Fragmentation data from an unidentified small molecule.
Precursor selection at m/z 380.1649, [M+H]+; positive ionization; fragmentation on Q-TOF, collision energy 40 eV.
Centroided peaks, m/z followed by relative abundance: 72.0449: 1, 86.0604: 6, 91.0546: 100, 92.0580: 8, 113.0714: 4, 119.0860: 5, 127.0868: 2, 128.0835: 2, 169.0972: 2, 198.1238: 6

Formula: C18H25N3O4S
Smiles: CC(C)c1nnc(C2CN(S(=O)(=O)CC(C)c3ccccc3)CCO2)o1
